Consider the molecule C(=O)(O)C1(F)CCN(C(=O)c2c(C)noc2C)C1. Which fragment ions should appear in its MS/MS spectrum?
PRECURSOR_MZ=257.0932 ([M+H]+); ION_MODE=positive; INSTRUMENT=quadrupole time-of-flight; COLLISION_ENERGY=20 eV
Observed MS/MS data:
82.0291;125 | 124.0399;999 | 134.0618;21 | 257.0944;442
